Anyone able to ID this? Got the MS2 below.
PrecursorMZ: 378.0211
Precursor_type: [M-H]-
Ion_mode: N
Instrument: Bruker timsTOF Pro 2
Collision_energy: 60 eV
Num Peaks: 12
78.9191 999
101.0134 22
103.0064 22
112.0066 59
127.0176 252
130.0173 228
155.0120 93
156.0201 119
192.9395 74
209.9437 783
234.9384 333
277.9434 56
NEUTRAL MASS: 379.0280
PRECURSOR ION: C14H13BrN5O3-
FRAGMENTS: 192.9395 C7H2BrN2-; 78.9191 Br-
FORMULA: C14H14BrN5O3
RDBE: 10
SMILES: CC(=O)NC(C)(C)c1noc(-c2cc(Br)cc3[nH]c(=O)[nH]c23)n1
NAME: N-{2-[5-(6-bromo-2-oxo-2,3-dihydro-1H-1,3-benzodiazol-4-yl)-1,2,4-oxadiazol-3-yl]propan-2-yl}acetamide
